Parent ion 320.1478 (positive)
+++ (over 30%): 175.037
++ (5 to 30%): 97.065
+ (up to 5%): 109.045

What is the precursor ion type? [M+H]+
Formula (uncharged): C15H20F3NO3
Inferred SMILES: CN(Cc1ccc(OC(F)(F)F)cc1)C1(CO)CCOCC1
Instrument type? Bruker timsTOF Pro 2
Collision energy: 40 eV
Collision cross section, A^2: 171.1
